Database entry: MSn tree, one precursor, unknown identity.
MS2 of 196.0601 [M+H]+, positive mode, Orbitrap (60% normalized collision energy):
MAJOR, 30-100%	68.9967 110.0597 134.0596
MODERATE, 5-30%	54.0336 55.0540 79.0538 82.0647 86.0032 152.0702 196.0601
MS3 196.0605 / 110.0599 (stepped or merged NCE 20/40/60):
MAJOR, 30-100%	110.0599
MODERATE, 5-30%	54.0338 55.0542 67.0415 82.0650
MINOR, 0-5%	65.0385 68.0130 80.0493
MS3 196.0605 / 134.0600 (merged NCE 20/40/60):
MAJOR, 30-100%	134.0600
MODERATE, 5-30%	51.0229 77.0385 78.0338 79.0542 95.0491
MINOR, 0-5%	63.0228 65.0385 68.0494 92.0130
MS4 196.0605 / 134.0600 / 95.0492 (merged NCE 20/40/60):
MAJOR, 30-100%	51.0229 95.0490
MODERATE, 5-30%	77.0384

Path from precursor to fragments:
C9H10NO4+, minus C3H2O3 gives C6H8NO+
C9H10NO4+, minus CH2O3 gives C8H8NO+, minus C2HN gives C6H7O+
Formula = C9H9NO4
Name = 7-hydroxy-5-oxo-1,2,3,5-tetrahydroindolizine-8-carboxylic acid
Smiles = n12c(c(C(=O)O)c(O)cc1=O)CCC2
